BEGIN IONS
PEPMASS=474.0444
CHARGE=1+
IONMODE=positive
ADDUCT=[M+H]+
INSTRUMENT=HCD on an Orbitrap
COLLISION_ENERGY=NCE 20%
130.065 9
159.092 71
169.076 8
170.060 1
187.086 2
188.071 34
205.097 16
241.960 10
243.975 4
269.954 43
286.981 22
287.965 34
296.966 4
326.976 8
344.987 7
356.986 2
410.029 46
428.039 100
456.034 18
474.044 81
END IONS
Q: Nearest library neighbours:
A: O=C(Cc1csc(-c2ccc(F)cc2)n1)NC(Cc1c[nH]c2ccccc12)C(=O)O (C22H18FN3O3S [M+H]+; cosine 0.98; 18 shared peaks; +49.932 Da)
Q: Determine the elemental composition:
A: C22H17Cl2N3O3S
Q: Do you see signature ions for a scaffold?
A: 159.092 = tryptophan immonium; 130.065 = indolylmethyl (quinolinium)
Q: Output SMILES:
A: O=C(Cc1csc(-c2c(Cl)cccc2Cl)n1)NC(Cc1c[nH]c2ccccc12)C(=O)O
